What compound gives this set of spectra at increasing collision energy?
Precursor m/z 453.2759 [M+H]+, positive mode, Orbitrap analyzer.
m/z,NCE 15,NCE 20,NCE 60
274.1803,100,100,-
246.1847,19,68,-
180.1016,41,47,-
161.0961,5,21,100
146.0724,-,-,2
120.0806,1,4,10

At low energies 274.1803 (C17H24NO2+) dominates the spectrum; 161.0961 (C11H13O+) does so at high energies.
{"formula": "C27H36N2O4", "smiles": "COC(=O)C(Cc1ccccc1)NC(=O)C(CC(C)C)NC(=O)c1ccc(C(C)(C)C)cc1"}
